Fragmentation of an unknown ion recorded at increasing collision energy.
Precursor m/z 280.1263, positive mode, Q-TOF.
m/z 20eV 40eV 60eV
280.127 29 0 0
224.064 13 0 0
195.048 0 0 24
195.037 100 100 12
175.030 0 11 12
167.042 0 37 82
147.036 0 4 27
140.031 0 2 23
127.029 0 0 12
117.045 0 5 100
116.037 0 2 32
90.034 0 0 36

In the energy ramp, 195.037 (C9H5F2N2O+) starts as the base peak and 117.045 (C7H5N2+) ends as it.
Adduct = [M+H]+
Fragments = 224.064 C10H8F2N3O+, 195.037 C9H5F2N2O+, 175.030 C9H4FN2O+, 167.042 C8H5F2N2+, 147.036 C8H4FN2+, 127.029 C8H3N2+, 117.045 C7H5N2+, 116.037 C7H4N2+
Formula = C14H15F2N3O
Smiles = C1(CC)CCN1C(=O)c1ccc2[nH]c(C(F)F)nc2c1
